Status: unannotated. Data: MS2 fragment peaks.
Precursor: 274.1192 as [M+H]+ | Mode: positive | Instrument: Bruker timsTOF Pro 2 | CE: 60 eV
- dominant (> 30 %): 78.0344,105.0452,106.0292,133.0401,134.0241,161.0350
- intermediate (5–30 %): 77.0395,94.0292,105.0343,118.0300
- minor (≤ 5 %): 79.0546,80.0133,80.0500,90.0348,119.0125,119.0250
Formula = C14H15N3O3
Smiles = O=C(c1cc(-c2ccoc2)n[nH]1)N1CC2C(CO)C2C1
